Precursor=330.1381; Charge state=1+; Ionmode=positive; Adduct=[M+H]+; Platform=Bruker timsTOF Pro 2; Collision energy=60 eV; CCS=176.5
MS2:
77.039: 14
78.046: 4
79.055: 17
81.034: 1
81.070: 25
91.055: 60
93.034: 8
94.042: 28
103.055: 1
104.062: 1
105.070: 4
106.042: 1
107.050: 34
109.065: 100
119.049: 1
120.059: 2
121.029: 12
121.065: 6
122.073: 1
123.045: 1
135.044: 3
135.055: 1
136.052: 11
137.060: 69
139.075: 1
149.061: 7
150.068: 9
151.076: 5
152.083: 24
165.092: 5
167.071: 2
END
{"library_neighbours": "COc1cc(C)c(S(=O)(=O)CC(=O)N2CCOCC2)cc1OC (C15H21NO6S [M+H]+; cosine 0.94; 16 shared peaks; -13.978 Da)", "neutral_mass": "329.1297", "candidate_formulas": "C13H17F2N5O3 (+2.7 ppm), C15H23NO5S (+3.4 ppm), C13H26ClFNO3P (-4.4 ppm), C12H27NO5S2 (-6.8 ppm); 42 CHNOPSFCl formulas within 10 ppm", "formula": "C15H23NO5S", "fragments": "152.083 C9H12O2+; 150.068 C9H10O2+; 137.060 C8H9O2+; 136.052 C8H8O2+; 109.065 C7H9O+; 107.050 C7H7O+; 91.055 C7H7+; 77.039 C6H5+", "diagnostic_ions": "77.039 = phenyl", "smiles": "COc1cc(C)c(S(=O)(=O)CC(=O)N(C)C(C)C)cc1OC"}
